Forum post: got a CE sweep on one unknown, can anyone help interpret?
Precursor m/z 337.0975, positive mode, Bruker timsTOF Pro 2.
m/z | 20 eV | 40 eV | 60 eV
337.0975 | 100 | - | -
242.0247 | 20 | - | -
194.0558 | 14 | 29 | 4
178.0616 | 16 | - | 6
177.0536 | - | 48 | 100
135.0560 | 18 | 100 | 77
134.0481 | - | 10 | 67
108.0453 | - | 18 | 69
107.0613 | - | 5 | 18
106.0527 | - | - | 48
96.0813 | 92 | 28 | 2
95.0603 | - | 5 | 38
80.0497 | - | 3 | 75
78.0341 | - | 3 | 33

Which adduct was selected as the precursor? [M+H]+
Neutral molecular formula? C14H16N4O4S
Any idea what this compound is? 1-methyl-2,4-dioxo-N,N-bis(prop-2-en-1-yl)-1H,2H,3H,4H-pyrido[2,3-d]pyrimidine-6-sulfonamide
Annotation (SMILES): C=CCN(CC=C)S(=O)(=O)c1cnc2c(c1)c(=O)[nH]c(=O)n2C
